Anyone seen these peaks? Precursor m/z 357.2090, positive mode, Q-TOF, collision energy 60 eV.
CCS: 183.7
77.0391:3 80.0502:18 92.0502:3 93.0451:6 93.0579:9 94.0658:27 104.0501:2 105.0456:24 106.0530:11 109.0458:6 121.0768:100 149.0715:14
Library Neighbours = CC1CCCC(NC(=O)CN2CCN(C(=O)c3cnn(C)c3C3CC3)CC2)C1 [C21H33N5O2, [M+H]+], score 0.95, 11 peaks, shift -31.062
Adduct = [M+H]+
Formula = C20H25FN4O
Diagnostic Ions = 109.0458 = fluorobenzyl; 77.0391 = phenyl
Smiles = Cn1ncc(C(=O)N2CCCN(Cc3ccc(F)cc3)CC2)c1C1CC1
